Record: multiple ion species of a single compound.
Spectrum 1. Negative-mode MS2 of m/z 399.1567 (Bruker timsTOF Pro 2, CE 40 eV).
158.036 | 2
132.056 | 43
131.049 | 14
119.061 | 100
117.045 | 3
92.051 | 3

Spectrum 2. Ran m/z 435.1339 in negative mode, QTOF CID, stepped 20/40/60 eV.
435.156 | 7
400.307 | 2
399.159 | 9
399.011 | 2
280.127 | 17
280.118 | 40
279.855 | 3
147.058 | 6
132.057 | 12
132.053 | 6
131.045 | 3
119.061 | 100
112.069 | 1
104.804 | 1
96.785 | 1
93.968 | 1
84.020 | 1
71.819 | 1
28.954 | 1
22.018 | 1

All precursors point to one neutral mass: 400.1640 from 399.1567 as [M-H]-, 400.1645 from 435.1339 as [M+Cl]-.
What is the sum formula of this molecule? C22H20N6O2. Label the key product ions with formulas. from the [M+Cl]- precursor, 399.159 C22H19N6O2-, 280.118 C15H14N5O-, 132.057 C7H6N3-, 119.061 C7H7N2-. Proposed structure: O=C(Nc1ccccc1)Nc1ccc(-c2noc(C3CCc4cn[nH]c4C3)n2)cc1. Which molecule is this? 3-phenyl-1-{4-[5-(4,5,6,7-tetrahydro-1H-indazol-6-yl)-1,2,4-oxadiazol-3-yl]phenyl}urea.
